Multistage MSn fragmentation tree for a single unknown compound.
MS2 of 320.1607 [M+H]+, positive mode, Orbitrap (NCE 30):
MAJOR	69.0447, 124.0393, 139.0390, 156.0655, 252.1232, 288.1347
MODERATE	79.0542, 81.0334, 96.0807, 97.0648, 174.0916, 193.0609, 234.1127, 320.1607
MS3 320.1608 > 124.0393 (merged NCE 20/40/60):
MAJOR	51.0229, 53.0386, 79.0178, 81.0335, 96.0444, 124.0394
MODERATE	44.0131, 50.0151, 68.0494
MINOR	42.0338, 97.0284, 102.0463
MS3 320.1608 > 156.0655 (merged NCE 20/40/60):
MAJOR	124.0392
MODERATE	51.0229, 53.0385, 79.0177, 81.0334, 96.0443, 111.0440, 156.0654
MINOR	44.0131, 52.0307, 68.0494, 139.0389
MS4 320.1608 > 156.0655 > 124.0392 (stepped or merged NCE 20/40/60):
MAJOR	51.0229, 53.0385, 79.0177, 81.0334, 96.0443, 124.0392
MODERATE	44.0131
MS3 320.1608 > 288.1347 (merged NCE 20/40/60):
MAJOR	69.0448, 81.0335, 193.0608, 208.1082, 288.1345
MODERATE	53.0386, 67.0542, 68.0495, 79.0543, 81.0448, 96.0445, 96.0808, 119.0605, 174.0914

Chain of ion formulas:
C16H22N3O4+ -(C10H16N2O2)-> C6H6NO2+
C16H22N3O4+ -(C9H12N2O)-> C7H10NO3+ -(CH4O)-> C6H6NO2+
C16H22N3O4+ -(CH4O)-> C15H18N3O3+
- Empirical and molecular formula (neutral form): C16H21N3O4
- Structure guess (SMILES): COCc1ccc(C(=O)NC2CC(Cn3ccnc3)CC2O)o1
